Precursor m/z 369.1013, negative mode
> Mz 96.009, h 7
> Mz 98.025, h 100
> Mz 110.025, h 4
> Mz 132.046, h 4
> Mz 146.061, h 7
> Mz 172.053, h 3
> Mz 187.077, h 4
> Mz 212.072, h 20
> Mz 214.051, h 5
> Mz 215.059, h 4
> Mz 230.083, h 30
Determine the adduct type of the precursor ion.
[M-H]-
Candidate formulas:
C20H19ClN2O3 (+0.4 ppm), C10H22ClF3N4O3S (+8.8 ppm), C11H22ClF3N2O6 (-8.8 ppm); 125 CHNOPSFCl formulas within 10 ppm
Molecular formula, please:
C20H19ClN2O3
Key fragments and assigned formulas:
230.083 C13H12NO3-; 214.051 C12H8NO3-; 212.072 C13H10NO2-; 146.061 C9H8NO-; 132.046 C8H6NO-; 110.025 C5H4NO2-; 98.025 C4H4NO2-; 96.009 C4H2NO2-
Elucidated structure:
O=C(C1CC(=O)N(c2ccccc2Cl)C1)N1CCc2c(O)cccc2C1
MS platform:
Bruker timsTOF Pro 2
Which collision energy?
40 eV
CCS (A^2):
189.6
